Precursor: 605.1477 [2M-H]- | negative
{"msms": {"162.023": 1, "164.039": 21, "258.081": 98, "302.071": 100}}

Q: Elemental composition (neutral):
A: C12H17NO6S
Q: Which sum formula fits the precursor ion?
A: C24H33N2O12S2-
Q: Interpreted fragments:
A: 302.071 C12H16NO6S-, 258.081 C11H16NO4S-, 164.039 C5H10NO3S-
Q: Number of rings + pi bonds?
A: 5
Q: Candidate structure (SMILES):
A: Cc1cc(S(=O)(=O)N2CCOCC2CC(=O)O)c(C)o1
Q: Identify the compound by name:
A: 2-{4-[(2,5-dimethylfuran-3-yl)sulfonyl]morpholin-3-yl}acetic acid
Q: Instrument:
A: Bruker timsTOF Pro 2
Q: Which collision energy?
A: 20/40/60 eV combined
Q: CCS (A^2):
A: 225.8
